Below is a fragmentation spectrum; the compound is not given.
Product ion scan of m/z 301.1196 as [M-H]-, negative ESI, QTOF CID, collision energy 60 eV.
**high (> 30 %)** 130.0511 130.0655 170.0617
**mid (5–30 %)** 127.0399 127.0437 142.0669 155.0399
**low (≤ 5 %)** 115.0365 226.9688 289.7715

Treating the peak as [M-H]- leaves a neutral of 301.1196 + 1.0073 = 302.1269 Da.
formula_candidates=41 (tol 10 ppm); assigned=C16H18N2O4; error=+0.7 ppm; rdbe=9
Fragments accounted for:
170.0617 C11H8NO-, loss of C5H9NO3
155.0399 C10H5NO-, loss of C6H12NO3
130.0655 C9H8N-, loss of C7H9NO4
130.0511 C5H8NO3-, loss of C11H9NO
127.0437 C9H5N-, loss of C7H12NO4
Substructures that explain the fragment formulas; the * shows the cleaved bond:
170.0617 *C(=O)Cn1cc(C)c2ccccc21
155.0399 *C(=O)Cn1cc(*)c2ccccc21
130.0655 *n1cc(C)c2ccccc21
130.0511 *N1CCOCC1C(=O)O
Record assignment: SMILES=Cc1cn(CC(=O)N2CCOCC2C(=O)O)c2ccccc12; formula=C16H18N2O4
